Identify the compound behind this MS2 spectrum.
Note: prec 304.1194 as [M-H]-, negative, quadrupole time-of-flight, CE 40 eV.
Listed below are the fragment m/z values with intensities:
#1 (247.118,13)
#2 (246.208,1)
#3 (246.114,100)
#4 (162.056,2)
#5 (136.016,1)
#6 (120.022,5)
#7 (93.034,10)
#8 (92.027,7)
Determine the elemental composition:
C16H19NO5
Please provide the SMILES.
O=C(O)COc1ccc(C(=O)N2CCOCC3(CC3)C2)cc1
Annotated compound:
2-(4-{5-oxa-8-azaspiro[2.6]nonane-8-carbonyl}phenoxy)acetic acid
